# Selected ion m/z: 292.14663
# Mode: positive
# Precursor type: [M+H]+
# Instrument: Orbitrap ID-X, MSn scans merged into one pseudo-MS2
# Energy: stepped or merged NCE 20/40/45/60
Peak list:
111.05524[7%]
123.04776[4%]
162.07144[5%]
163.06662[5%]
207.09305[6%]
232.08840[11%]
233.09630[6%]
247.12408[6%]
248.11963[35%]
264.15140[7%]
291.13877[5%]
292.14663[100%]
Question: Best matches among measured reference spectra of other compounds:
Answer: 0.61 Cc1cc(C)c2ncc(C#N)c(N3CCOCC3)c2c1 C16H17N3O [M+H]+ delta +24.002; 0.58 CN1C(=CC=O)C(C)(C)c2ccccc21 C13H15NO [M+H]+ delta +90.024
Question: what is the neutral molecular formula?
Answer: C15H18FN3O2
Question: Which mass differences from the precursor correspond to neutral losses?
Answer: CO (carbon monoxide) to 264.15140, CH3NO (formamide (or NH3 + CO)) to 247.12408
Question: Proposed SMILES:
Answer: CC1CC(=O)NN=C1c1ccc(N2CCOCC2)c(F)c1
